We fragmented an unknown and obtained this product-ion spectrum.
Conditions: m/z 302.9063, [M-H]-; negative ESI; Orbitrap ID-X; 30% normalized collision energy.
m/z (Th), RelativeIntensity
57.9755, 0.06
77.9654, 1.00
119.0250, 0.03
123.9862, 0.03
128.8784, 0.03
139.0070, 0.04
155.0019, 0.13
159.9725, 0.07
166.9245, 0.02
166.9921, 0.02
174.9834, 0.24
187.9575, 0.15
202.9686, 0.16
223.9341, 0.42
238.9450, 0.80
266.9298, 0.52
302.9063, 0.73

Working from [M-H]-: M = 302.9063 + 1.0073 = 303.9136 Da.
Note: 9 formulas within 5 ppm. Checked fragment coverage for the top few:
C8H2ClF4O2PS -0.7 ppm, 24%
C6H6Cl2N2O4S2 -3.4 ppm, 99%
C6H3Cl2FN2O5S +4.0 ppm, 56%
Highest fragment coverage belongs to C6H6Cl2N2O4S2, which deviates by -3.4 ppm and has RDBE 4.
Sub-formulas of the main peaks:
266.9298 C6H4ClN2O4S2-, loss of hydrogen chloride (ClH)
223.9341 C6H4Cl2NO2S-, loss of HNO2S
187.9575 C6H3ClNO2S-, loss of ClH2NO2S
77.9654 NO2S-, loss of C6H5Cl2NO2S
Can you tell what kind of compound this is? Benzene and substituted derivatives / Benzenesulfonamides
Confirmed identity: dichlorphenamide, C6H6Cl2N2O4S2, NS(=O)(=O)c1cc(Cl)c(Cl)c(S(N)(=O)=O)c1
